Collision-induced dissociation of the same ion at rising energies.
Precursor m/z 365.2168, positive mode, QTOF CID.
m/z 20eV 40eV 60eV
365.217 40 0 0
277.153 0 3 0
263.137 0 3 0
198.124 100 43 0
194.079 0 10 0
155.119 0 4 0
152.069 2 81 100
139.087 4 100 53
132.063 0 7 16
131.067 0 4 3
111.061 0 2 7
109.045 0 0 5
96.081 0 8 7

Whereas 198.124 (C9H16N3O2+) is the most intense fragment under gentle conditions, 152.069 (C6H9F3N+) prevails under harsh ones.
- Adduct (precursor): [M+H]+
- Exercise: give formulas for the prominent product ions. 198.124 C9H16N3O2+, 152.069 C6H9F3N+, 139.087 C7H11N2O+, 132.063 C6H8F2N+
- Determine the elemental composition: C16H27F3N4O2
- Translate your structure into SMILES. C(=O)(CN1CCC(NC(=O)N2CCC(C(F)(F)F)C2(C)C)CC1)NC
